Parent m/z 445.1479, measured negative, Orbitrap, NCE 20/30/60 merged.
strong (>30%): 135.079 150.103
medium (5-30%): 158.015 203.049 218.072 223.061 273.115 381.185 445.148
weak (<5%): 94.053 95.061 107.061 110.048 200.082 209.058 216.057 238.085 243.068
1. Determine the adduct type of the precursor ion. [M-H]-
2. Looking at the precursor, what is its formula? C20H22FN6O3S-
3. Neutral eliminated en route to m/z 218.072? C6H14FN3O3S
4. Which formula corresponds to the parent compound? C20H23FN6O3S
5. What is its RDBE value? 12
6. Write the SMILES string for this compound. COc1ccc(-c2ncnc(N3CC(N(C)S(=O)(=O)c4c(C)n[nH]c4C)C3)c2F)cc1
